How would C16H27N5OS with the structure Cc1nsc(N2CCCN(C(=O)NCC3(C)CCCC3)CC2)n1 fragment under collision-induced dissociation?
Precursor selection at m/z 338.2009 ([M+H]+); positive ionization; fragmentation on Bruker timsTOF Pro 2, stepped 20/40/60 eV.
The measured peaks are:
101.017	4	C3H5N2S+
113.018	2	C4H5N2S+
115.033	7
128.028	7	C4H6N3S+
141.049	3	C6H9N2S+
142.044	11	C5H8N3S+
156.060	21	C6H10N3S+
157.054	3	C5H9N4S+
171.071	3	C6H11N4S+
182.075	2	C8H12N3S+
197.050	10	C7H9N4OS+
199.102	100	C8H15N4S+
225.082	18	C9H13N4OS+
338.202	98	C16H28N5OS+
